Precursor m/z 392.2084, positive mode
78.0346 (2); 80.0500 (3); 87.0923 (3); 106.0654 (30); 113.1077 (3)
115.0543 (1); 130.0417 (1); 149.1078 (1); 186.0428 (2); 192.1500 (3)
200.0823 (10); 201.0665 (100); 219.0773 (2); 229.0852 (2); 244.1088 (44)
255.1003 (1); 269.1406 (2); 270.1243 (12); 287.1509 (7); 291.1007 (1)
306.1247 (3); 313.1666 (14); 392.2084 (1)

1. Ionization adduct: [M+H]+
2. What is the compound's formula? C22H25N5O2
3. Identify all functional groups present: amide; methoxy; tertiary amine; benzene ring; pyridine; piperazine; pyrazole
4. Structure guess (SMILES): c1c(-c2ccccc2OC)n[nH]c1C(=O)N1CCN(C(C)c2ccccn2)CC1
5. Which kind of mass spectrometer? Bruker timsTOF Pro 2
6. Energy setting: 40 eV
7. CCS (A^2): 204.2
